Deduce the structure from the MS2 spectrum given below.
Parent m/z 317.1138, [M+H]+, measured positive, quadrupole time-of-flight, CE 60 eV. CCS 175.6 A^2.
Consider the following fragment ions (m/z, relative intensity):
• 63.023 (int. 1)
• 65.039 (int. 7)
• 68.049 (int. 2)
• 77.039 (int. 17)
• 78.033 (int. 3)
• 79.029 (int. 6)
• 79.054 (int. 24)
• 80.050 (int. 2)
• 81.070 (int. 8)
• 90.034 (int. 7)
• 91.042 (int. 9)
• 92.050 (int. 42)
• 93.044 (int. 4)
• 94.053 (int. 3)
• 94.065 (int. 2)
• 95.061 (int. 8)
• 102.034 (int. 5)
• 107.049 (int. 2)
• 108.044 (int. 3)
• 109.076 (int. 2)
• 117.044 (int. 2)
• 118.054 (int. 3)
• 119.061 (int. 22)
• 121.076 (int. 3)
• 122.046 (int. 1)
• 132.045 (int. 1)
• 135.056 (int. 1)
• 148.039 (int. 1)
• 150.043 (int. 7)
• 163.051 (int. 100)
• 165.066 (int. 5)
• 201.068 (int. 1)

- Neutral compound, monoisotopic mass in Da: 316.1059
- Fragmentation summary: 163.051 C8H7N2O2+; 119.061 C7H7N2+; 92.050 C6H6N+; 79.054 C6H7+; 77.039 C6H5+
- What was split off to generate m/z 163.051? C8H10O3
- Elemental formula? C16H16N2O5
- Resolved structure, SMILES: Cn1c(=O)oc2cc(NC(=O)C3CC=CCC3C(=O)O)ccc21
